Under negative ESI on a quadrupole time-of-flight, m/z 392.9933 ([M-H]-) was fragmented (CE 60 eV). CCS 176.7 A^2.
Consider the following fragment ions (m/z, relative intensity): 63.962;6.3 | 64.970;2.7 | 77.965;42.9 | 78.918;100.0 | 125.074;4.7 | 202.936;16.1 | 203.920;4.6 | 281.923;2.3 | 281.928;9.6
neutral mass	393.9998
precursor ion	C13H15BrFN2O4S-
fragments	78.918 Br-; 77.965 NO2S-; 63.962 O2S-
formula	C13H16BrFN2O4S
rdbe	6
smiles	COc1cc(Br)c(F)cc1S(=O)(=O)NC1CCN(C)C(=O)C1
